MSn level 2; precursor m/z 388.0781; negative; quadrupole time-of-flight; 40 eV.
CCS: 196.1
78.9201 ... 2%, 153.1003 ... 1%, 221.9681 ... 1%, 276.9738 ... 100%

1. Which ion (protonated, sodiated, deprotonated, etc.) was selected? [M-H]-
2. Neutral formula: C17H20BrN5O
3. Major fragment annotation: 276.9738 C10H6BrN4O-
4. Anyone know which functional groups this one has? urea, benzene ring, aryl bromide
5. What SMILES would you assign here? O=C(NCc1nc(-c2ccc(Br)cc2)n[nH]1)N1CC(CC2CC2)C1
